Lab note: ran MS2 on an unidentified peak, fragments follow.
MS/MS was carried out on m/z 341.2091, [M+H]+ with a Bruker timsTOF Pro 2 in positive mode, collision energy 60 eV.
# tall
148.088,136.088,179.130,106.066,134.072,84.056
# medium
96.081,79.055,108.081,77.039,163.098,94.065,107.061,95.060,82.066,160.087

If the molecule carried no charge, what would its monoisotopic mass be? 340.2012. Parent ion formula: C18H25N6O+. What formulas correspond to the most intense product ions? 179.130 C9H15N4+, 148.088 C8H10N3+, 136.088 C7H10N3+. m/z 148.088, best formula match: C8H10N3+. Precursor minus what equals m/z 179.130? C9H10N2O. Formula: C18H24N6O. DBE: 10. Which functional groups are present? amide; tertiary amine; pyrrolidine. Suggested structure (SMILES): C12(CN(C)CC1c1nnc(C)[nH]1)CN(C(=O)c1[nH]ccc1C1CC1)C2. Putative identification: 2-(3-cyclopropyl-1H-pyrrole-2-carbonyl)-6-methyl-8-(5-methyl-4H-1,2,4-triazol-3-yl)-2,6-diazaspiro[3.4]octane.
